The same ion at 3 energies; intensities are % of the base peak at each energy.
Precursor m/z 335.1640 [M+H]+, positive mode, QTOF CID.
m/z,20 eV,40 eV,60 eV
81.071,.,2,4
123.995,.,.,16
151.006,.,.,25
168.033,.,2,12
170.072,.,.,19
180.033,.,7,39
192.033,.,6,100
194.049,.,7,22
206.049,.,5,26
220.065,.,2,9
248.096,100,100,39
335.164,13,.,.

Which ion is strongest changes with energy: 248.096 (C13H15ClN3+) at the low end, 192.033 (C9H7ClN3+) at the high end.
1. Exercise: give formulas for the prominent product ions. 248.096 C13H15ClN3+, 206.049 C10H9ClN3+, 194.049 C9H9ClN3+, 192.033 C9H7ClN3+, 180.033 C8H7ClN3+, 170.072 C10H8N3+, 168.033 C7H7ClN3+, 151.006 C7H4ClN2+
2. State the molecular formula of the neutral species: C17H23ClN4O
3. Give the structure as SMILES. Cc1nc(N2CCCCC2CN2CCOCC2)c(Cl)cc1C#N
